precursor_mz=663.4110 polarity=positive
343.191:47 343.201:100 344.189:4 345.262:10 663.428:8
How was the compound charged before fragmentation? [2M+Na]+. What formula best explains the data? C18H28N2O3. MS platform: Bruker timsTOF Pro 2. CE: 20 eV. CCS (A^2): 244.2.
